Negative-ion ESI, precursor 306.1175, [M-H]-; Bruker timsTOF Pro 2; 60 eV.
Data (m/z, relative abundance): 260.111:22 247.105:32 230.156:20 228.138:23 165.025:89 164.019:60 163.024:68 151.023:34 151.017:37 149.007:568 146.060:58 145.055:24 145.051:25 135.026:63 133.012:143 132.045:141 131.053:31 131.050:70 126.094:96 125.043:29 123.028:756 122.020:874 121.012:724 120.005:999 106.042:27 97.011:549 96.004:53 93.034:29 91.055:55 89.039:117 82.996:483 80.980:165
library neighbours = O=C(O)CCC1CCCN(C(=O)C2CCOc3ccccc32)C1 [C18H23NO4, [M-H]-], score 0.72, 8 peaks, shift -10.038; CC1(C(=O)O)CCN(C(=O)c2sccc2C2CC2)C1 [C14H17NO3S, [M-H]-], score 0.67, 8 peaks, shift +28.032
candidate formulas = C10H20F3NO6 (+1.6 ppm), C16H21NO3S (+1.8 ppm), C15H24Cl2FN (-7.2 ppm), C9H21F3N3O3P (-8.1 ppm), C7H20F2N5O4P (+8.7 ppm); 32 CHNOPSFCl formulas within 10 ppm
formula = C16H21NO3S
fragments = 149.007 C8H5OS-; 123.028 C7H7S-; 122.020 C7H6S-; 121.012 C7H5S-; 120.005 C7H4S-
rdbe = 7
groups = carboxylic acid, amide, thiophene
smiles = O=C(O)CN(C(=O)C1CC1c1ccsc1)C1CCCCC1
